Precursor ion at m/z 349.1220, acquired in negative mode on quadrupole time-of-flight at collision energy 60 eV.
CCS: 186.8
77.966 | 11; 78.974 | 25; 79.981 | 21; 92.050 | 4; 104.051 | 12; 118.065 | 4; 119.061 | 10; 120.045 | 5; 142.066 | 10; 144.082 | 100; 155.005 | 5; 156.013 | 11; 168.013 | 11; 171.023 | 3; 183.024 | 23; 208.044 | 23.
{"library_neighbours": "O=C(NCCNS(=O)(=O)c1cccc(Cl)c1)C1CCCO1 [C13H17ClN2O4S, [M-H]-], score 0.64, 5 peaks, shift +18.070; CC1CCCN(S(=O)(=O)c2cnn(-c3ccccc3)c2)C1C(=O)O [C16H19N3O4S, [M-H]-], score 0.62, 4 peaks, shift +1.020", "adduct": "[M-H]-", "formula": "C17H22N2O4S", "smiles": "NS(=O)(=O)c1ccc(N2CCCC3(CC=CCC3)C2)c(C(=O)O)c1"}
